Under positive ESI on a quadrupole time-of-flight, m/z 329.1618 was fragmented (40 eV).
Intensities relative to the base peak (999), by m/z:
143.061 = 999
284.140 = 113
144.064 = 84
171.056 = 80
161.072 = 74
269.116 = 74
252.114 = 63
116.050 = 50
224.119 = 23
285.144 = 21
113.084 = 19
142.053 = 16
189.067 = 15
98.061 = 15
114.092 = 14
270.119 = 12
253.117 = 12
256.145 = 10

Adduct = [M+H]+
Formula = C17H20N4O3
Precursor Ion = C17H21N4O3+
Smiles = COCC1(C(N)=O)CCCN1C(=O)c1cc(-n2cccc2)ccn1
